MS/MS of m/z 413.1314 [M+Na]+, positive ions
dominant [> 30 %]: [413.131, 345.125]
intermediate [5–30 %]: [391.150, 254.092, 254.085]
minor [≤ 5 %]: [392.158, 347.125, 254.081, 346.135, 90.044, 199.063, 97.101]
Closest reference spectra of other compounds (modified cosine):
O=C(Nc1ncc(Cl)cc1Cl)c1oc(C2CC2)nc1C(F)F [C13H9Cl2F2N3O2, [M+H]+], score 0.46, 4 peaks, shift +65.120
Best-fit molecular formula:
C17H24F2N2O4S
Main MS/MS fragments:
347.125 C15H21F2N2O3S+, 346.135 C15H23FN2O4S+, 345.125 C16H22N2NaO3S+, 254.085 C12H16NO3S+
Give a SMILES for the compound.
CCN(CC)S(=O)(=O)c1ccc(C)c(C(=O)N2CCC(OC(F)F)C2)c1
MS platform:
Bruker timsTOF Pro 2
Which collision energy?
20/40/60 eV combined
CCS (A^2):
195.9
